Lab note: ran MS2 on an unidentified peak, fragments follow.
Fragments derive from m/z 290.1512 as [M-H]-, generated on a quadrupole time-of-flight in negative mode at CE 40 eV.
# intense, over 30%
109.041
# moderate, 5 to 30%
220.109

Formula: C15H21N3O3
Smiles: c1ccnc(NC(=O)C2CCCCN2C(=O)CCC)c1O
Name: 1-butanoyl-N-(3-hydroxypyridin-2-yl)piperidine-2-carboxamide
